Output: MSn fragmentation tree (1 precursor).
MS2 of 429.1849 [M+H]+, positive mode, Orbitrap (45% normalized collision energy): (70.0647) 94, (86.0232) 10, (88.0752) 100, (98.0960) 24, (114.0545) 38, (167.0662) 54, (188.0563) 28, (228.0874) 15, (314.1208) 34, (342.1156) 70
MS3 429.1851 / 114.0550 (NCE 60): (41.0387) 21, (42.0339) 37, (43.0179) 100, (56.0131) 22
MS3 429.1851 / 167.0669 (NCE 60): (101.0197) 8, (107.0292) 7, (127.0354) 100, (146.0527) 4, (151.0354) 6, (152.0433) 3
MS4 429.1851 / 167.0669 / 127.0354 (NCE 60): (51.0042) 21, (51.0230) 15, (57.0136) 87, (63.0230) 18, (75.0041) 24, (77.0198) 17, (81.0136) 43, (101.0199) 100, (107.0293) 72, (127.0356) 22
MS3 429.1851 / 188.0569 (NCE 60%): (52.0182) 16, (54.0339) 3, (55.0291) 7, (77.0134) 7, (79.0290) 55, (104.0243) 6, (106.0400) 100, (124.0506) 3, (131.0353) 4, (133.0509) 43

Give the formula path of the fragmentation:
C21H23F2N6O2+, minus C16H15F2N5 gives C5H8NO2+
C21H23F2N6O2+, minus C11H14N6O2 gives C10H9F2+, minus C3H4 gives C7H5F2+
C21H23F2N6O2+, minus C13H17F2NO gives C8H6N5O+
Which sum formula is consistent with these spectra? C21H22F2N6O2. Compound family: Pyrrolidines / Phenylpyrrolidines. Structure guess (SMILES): O=C(Nc1cnn2ccc(N3CCCC3c3cc(F)ccc3F)nc12)N1CCC(O)C1. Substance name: Larotrectinib.
